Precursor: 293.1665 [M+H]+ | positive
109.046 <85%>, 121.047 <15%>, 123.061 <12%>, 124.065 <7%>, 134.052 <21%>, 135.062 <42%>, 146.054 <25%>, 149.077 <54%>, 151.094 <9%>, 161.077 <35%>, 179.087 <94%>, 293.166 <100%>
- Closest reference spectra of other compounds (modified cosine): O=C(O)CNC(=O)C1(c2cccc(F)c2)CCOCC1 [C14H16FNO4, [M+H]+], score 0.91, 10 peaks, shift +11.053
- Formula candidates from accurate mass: C16H21FN2O2 (+1.8 ppm), C19H20N2O (+5.7 ppm), C11H24N4O3S (+7.9 ppm); 14 CHNOPSFCl formulas within 10 ppm
- Provide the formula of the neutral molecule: C16H21FN2O2
- Key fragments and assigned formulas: 179.087 C11H12FO+, 161.077 C11H10F+, 149.077 C10H10F+, 135.062 C9H8F+, 109.046 C7H6F+
- Which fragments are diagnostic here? 109.046 = fluorobenzyl
- Elucidated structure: NC1CCN(C(=O)C2(c3cccc(F)c3)CCOCC2)C1
- MS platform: Bruker timsTOF Pro 2
- Collision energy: 20/40/60 eV combined
- CCS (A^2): 162.2
